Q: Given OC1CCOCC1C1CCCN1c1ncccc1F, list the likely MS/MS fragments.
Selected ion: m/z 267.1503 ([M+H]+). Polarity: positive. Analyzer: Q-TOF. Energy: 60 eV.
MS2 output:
strong (>30%): 96.0249 [C5H3FN+] 125.0515 [C6H6FN2+]
medium (5-30%): 76.0189 77.0394 113.0515 [C5H6FN2+] 123.0358 [C6H4FN2+] 150.0593 [C8H7FN2+] 165.0827 [C9H10FN2+]
Collision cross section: 155.1
